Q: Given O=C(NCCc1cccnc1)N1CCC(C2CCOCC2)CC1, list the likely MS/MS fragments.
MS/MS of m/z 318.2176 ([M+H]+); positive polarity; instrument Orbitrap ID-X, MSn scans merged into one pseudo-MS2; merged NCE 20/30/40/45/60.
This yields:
| m/z | rel. int. | ion |
|---|---|---|
| 51.0229 | 5 | C4H3+ |
| 56.0493 | 5 | C3H6N+ |
| 81.0697 | 5 | C6H9+ |
| 84.0806 | 7 | C5H10N+ |
| 92.0494 | 5 | C6H6N+ |
| 93.0572 | 36 | C6H7N+ |
| 95.0490 | 6 | C6H7O+ |
| 96.0442 | 7 | C5H6NO+ |
| 106.0649 | 93 | C7H8N+ |
| 149.0708 | 65 | C8H9N2O+ |
| 170.1539 | 85 | C10H20NO+ |
| 318.2171 | 100 | C18H28N3O2+ |
